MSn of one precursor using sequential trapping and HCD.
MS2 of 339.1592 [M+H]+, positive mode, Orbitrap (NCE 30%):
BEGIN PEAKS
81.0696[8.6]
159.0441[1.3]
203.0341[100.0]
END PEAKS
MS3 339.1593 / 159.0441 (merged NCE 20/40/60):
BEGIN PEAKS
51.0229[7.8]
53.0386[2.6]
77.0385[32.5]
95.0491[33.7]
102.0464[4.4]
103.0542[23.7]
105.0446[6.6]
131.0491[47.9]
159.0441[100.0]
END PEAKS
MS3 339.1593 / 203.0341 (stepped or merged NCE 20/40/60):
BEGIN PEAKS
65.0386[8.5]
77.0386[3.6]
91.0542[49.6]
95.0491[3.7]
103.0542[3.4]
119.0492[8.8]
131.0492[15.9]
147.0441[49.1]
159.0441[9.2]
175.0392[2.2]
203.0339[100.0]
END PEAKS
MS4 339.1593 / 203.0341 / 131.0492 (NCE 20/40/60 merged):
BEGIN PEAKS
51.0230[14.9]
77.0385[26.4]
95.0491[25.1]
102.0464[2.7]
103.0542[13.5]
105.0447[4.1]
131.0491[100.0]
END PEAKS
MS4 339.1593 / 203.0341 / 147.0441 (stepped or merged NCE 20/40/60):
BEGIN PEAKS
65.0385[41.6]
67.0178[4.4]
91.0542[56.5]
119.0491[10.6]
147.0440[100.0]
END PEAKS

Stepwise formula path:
C21H23O4+, minus C11H16O2 gives C10H7O2+
C21H23O4+, minus C10H16 gives C11H7O4+, minus C2O2 gives C9H7O2+
State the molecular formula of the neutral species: C21H22O4. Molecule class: Lipids and lipid-like molecules > Prenol lipids > Terpene lactones. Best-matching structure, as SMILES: CC(C)=CCCC(C)=CCOc1c2ccoc2cc2oc(=O)ccc12. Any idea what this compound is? Bergamottin. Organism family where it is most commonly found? Rutaceae.
